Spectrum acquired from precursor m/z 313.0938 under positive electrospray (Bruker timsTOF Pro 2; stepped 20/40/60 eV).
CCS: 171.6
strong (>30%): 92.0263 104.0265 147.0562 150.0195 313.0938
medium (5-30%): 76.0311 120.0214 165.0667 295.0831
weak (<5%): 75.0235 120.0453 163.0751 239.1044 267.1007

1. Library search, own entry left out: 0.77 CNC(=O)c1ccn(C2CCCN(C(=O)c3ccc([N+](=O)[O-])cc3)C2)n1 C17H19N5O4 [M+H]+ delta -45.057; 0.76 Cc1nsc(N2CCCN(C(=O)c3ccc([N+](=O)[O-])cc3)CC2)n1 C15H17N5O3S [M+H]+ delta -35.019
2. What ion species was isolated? [M+H]+
3. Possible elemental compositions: C9H18Cl2N6O2 (-1.0 ppm), C15H12N4O4 (+2.1 ppm), C10H18F2N4OS2 (-8.0 ppm); 55 CHNOPSFCl formulas within 10 ppm
4. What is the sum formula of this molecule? C15H12N4O4
5. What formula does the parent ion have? C15H13N4O4+
6. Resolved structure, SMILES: n1cnc2oc(C)c(C)c2c1NC(=O)c1ccc([N+](=O)[O-])cc1
